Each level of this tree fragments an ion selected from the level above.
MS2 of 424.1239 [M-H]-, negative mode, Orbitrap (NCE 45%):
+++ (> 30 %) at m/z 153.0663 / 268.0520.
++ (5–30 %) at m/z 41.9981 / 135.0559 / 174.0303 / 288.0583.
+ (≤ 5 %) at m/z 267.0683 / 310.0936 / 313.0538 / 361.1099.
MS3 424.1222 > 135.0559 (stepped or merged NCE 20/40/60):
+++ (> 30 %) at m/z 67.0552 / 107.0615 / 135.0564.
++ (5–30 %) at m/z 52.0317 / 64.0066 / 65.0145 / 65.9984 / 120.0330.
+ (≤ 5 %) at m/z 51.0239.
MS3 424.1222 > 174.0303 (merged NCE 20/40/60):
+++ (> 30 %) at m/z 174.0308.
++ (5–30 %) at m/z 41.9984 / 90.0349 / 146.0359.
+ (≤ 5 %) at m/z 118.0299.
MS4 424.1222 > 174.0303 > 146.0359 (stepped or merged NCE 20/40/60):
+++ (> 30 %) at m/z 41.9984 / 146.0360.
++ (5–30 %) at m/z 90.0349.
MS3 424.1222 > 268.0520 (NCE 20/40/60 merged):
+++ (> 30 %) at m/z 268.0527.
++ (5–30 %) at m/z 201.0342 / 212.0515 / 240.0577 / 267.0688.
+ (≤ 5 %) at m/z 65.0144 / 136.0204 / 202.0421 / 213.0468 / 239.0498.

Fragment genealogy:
C21H16F2N5O3- -(C14H9F2N3O2)-> C7H7N2O-
C21H16F2N5O3- -(C13H12F2N2O)-> C8H4N3O2- -(CO)-> C7H4N3O-
FORMULA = C21H17F2N5O3
SMILES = CC(C)c1cc(=O)nc(-n2nc(-c3ccco3)cc2NC(=O)c2ccc(F)cc2F)[nH]1
